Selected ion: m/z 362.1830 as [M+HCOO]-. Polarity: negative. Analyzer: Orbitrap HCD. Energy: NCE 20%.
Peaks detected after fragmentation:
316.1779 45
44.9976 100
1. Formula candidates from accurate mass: C16H23N5O2 (-1.2 ppm), C8H25ClFN9O (-2.1 ppm), C11H26F3N5S (-4.1 ppm), C13H24FN5O3 (-4.8 ppm); 9 CHNOPSFCl formulas within 5 ppm
2. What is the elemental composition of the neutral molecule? C16H23N5O2
3. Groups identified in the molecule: amide; pyrazole; pyrimidine
4. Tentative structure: CC(C)(C)n1ncc2c(=O)n(CC(=O)NC3CCCC3)cnc21
